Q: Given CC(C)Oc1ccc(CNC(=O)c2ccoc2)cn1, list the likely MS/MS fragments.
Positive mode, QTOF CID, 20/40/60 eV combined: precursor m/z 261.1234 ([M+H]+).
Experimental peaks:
+++ > 30 % | 219.0769 [C11H11N2O3+], 108.0448 [C6H6NO+], 95.0132 [C5H3O2+]
++ 5–30 % | 80.0498 [C5H6N+], 94.0292 [C5H4NO+]
+ ≤ 5 % | 201.0665 [C11H9N2O2+], 78.0343 [C5H4N+], 112.0397 [C5H6NO2+]
CCS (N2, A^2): 163.7
